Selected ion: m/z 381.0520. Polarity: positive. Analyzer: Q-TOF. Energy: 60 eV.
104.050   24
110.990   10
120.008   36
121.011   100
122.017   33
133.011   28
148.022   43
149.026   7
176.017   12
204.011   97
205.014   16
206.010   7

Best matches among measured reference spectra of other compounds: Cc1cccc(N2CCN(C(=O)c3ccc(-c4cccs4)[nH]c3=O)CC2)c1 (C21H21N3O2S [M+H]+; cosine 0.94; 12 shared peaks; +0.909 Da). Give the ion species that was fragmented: [M+H]+. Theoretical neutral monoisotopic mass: 380.0442. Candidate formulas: C15H5F5N6O (+0.6 ppm), C17H11F3N2O3S (+1.3 ppm), C9H16ClF3N6OS2 (-5.4 ppm), C12H12N8O3S2 (-7.0 ppm), C24H9FO4 (-9.9 ppm); 201 CHNOPSFCl formulas within 10 ppm. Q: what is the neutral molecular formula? C17H11F3N2O3S. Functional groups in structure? amide, benzene ring, pyridine, thiophene, trifluoromethyl. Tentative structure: O=C(Nc1cccc(OC(F)(F)F)c1)c1ccc(-c2cccs2)[nH]c1=O.
